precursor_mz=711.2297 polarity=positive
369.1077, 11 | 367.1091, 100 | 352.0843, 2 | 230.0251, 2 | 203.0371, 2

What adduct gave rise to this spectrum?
[2M+Na]+
Composition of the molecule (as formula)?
C18H20N2O3S
Precursor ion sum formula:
C36H40N4NaO6S2+
Putative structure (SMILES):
COc1ccc(C)cc1NC(=O)CNC(=O)c1cc2c(s1)CCC2
Instrument:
Bruker timsTOF Pro 2
Collision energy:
60 eV
CCS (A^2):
269.0
